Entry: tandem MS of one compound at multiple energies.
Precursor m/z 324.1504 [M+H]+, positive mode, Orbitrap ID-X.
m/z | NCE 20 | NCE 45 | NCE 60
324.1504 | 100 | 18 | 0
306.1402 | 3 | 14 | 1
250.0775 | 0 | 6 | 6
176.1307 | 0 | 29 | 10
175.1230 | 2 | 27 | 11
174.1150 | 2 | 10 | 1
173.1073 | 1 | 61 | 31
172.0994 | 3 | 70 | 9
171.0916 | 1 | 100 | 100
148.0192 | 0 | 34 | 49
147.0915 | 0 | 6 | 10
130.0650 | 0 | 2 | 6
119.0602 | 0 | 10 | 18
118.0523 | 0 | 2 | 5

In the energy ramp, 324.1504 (C19H19FN3O+) starts as the base peak and 171.0916 (C11H11N2+) ends as it.
What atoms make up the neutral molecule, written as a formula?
C19H18FN3O
Resolved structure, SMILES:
N#Cc1ccc(C(=O)Nc2ccccc2N2CCCCC2)c(F)c1
